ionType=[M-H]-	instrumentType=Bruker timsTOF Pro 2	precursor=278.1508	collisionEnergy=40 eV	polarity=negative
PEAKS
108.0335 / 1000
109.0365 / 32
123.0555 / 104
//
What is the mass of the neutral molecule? 279.1583
Based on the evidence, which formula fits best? C14H21N3O3
Connectivity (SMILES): CCC1(NC(=O)Nc2cccnc2OC)CCOCC1
